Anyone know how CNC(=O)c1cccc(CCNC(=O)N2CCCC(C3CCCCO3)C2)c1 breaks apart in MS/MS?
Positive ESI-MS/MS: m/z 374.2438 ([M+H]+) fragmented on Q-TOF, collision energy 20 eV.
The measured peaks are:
Ion m/z	I(rel)	Ion
110.097	2	C7H12N+
151.113	6	C10H15O+
152.144	4	C10H18N+
161.108	2	C10H13N2+
168.139	4	C10H18NO+
170.155	37	C10H20NO+
178.123	3	C11H16NO+
179.119	3	C10H15N2O+
196.134	50	C11H18NO2+
205.098	5	C11H13N2O2+
343.202	3	C20H27N2O3+
374.245	100	C21H32N3O3+
Collision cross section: 185.7
